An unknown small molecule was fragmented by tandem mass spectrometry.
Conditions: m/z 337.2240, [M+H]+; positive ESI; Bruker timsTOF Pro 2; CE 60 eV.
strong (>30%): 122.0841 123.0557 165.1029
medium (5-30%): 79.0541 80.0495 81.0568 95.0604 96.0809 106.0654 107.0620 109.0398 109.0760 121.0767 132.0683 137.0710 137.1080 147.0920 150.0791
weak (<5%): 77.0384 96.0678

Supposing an [M+H]+ ion, M works out to 337.2240 - 1.0073 = 336.2167 Da.
Mass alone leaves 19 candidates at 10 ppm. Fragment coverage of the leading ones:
C17H28N4O3 +1.7 ppm, 97%
C11H29N8O2P +4.8 ppm, 37%
C15H25FN8 -5.6 ppm, 77%
C13H24N10O +9.7 ppm, 97%
Peak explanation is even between C17H28N4O3 and C13H24N10O. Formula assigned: C17H28N4O3 (+1.7 ppm, RDBE 6).
Fragment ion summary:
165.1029 C9H13N2O+, loss of C8H16N2O2
150.0791 C8H10N2O+, loss of C9H19N2O2
147.0920 C9H11N2+, loss of C8H18N2O3
123.0557 C6H7N2O+, loss of C11H22N2O2
122.0841 C7H10N2+, loss of C10H19N2O3
Product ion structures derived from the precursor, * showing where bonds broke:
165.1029 *C(=O)c1cn(C)nc1C(C)(C)C
Formula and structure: C17H28N4O3; CNC(=O)CC1(O)CCCN(C(=O)c2cn(C)nc2C(C)(C)C)C1
